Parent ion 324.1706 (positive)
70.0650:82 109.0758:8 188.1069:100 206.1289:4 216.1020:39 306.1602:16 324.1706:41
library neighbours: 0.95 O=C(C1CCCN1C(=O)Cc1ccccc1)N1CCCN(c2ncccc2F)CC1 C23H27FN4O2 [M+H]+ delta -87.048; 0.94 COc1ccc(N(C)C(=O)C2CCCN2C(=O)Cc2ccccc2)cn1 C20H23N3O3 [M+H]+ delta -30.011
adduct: [M+H]+
neutral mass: 323.1634
formula: C19H21N3O2
fragments: 306.1602 C19H20N3O+; 216.1020 C13H14NO2+; 188.1069 C12H14NO+; 109.0758 C6H9N2+; 70.0650 C4H8N+
neutral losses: H2O (water) to 306.1602
diagnostic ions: 70.0650 = pyrrolinium (proline/pyrrolidine immonium)
smiles: Cc1cccc(NC(=O)C2CCCN2C(=O)Cc2ccccc2)n1
name: N-(6-methylpyridin-2-yl)-1-(2-phenylacetyl)pyrrolidine-2-carboxamide
instrument: Orbitrap ID-X
collision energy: 20% (normalized)
